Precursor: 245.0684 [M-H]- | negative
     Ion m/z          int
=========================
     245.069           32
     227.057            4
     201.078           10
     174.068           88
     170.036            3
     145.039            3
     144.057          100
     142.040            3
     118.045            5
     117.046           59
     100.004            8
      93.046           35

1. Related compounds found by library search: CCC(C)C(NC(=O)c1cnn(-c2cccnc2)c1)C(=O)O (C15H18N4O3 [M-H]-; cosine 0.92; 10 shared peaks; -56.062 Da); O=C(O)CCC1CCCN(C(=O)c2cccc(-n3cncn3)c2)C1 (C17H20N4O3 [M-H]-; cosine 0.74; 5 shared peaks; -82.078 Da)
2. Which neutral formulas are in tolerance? C11H10N4O3 (+1.6 ppm), C7H15FO8 (+2.4 ppm), C8H11FN4O4 (-3.1 ppm); 21 CHNOPSFCl formulas within 10 ppm
3. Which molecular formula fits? C11H10N4O3
4. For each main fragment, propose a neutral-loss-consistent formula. 227.057 C11H7N4O2-, 201.078 C10H9N4O-, 174.068 C9H8N3O-, 144.057 C8H6N3-, 100.004 C3H2NO3-
5. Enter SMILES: O=C(O)CNC(=O)c1cnn(-c2cccnc2)c1
6. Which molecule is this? 2-{[1-(pyridin-3-yl)-1H-pyrazol-4-yl]formamido}acetic acid
7. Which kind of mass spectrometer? Bruker timsTOF Pro 2
8. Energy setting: 20/40/60 eV combined
9. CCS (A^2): 161.8
